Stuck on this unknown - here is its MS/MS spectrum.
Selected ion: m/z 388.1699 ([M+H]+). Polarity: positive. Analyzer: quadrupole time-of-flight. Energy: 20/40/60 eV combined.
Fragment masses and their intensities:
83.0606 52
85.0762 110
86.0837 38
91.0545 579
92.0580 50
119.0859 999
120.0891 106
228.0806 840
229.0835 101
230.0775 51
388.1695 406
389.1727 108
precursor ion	C20H26N3O3S+
fragments	119.0859 C9H11+, 86.0837 C4H10N2+, 85.0762 C4H9N2+, 83.0606 C4H7N2+
formula	C20H25N3O3S
rdbe	10
smiles	CC(C)(CC(=O)N1CCN(S(=O)(=O)c2cccnc2)CC1)c1ccccc1
name	3-methyl-3-phenyl-1-[4-(pyridine-3-sulfonyl)piperazin-1-yl]butan-1-one
